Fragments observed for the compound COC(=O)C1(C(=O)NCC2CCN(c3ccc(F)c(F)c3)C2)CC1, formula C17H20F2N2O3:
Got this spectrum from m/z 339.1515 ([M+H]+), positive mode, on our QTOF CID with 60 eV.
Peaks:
# m/z (Th)  norm. int.
95.013  85
113.020  43
114.028  18
127.038  38
140.031  100
142.047  78
154.046  23
166.047  18
168.063  19
180.062  24
194.078  55
196.094  21
